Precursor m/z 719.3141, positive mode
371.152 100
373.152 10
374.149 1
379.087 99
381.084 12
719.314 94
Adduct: [2M+Na]+
Formula: C17H24N4O2S
Instrument: Bruker timsTOF Pro 2
Collision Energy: 20 eV
Ccs: 253.0
